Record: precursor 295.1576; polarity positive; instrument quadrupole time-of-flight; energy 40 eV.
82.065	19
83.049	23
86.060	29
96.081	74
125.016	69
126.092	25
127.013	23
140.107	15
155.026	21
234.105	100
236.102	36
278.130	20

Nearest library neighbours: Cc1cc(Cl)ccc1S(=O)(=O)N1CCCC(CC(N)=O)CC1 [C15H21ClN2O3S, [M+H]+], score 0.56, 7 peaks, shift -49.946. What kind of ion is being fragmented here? [M+H]+. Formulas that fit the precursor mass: C16H23ClN2O (+1.5 ppm), C13H23FO6 (+8.4 ppm), C12H27N2O2PS (-9.4 ppm); 23 CHNOPSFCl formulas within 10 ppm. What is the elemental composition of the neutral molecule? C16H23ClN2O. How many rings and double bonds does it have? 6. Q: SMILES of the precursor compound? O=C(N)CC1CCN(CCCc2ccc(Cl)cc2)CC1.
